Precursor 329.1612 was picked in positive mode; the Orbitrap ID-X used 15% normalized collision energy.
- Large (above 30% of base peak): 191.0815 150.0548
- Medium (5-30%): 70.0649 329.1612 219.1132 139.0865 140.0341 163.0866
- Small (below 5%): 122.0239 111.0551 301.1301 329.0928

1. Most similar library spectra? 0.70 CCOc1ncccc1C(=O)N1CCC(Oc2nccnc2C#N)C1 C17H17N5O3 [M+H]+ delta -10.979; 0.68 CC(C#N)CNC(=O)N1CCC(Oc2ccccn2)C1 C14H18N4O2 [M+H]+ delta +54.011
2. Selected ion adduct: [M+H]+
3. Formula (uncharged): C17H20N4O3
4. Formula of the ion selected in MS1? C17H21N4O3+
5. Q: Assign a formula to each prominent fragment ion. 191.0815 C10H11N2O2+; 150.0548 C8H8NO2+; 70.0649 C4H8N+
6. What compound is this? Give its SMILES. CCOc1ncccc1C(=O)N1CCC(Oc2ccc(C)nn2)C1
